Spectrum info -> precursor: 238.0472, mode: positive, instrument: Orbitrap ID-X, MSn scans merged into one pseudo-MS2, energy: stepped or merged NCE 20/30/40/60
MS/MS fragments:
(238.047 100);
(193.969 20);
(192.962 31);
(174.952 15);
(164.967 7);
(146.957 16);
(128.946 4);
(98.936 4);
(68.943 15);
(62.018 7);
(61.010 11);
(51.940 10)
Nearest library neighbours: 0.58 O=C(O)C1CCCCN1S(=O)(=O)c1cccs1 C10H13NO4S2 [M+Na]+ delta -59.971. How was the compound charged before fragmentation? [M+Na]+. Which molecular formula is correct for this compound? C12H9NO3.
